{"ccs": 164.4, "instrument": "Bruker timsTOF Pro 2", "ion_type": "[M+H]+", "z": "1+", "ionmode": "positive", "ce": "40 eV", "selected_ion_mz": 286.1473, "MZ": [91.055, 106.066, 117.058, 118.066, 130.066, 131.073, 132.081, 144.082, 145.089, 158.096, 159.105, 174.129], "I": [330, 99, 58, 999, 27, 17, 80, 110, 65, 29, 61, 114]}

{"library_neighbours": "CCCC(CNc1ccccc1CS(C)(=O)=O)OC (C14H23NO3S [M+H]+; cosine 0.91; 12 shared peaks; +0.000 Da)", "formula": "C14H23NO3S", "rdbe": "4", "smiles": "CCC(C)(CNc1ccccc1CS(C)(=O)=O)OC"}
